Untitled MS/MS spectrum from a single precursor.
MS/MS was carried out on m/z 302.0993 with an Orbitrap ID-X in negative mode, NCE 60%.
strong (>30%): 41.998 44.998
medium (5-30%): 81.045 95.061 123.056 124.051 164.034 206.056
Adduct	[M+HCOO]-
Formula	C10H15N3O5
Smiles	Cc1cn(C2OC(CO)C(O)C2O)c(=O)nc1N
Name	5-Methylcytidine
